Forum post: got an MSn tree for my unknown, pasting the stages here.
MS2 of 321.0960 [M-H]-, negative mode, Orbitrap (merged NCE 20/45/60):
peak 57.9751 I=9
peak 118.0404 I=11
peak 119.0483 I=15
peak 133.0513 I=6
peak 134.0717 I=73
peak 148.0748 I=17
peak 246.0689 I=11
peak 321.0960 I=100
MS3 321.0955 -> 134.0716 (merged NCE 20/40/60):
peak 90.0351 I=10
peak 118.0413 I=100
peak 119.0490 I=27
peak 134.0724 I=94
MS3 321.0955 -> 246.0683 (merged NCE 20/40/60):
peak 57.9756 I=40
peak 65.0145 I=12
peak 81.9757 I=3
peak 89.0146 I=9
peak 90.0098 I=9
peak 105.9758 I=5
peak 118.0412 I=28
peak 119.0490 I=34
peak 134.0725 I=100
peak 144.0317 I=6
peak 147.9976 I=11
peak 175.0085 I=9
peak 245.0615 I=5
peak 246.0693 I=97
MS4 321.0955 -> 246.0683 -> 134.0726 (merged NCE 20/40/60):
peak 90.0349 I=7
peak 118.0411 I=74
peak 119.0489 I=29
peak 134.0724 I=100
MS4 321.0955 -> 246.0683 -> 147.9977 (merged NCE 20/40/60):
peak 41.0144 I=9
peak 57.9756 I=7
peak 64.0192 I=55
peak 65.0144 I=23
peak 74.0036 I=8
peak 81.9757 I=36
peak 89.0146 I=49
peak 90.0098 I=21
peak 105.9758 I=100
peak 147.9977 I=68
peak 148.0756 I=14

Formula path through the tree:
C13H17N6S2- -(C3H7S)-> C10H10N6S-
Q: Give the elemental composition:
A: C13H18N6S2
Q: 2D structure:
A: CCCSCc1nnc2sc(-c3cc(C(C)C)[nH]n3)nn12
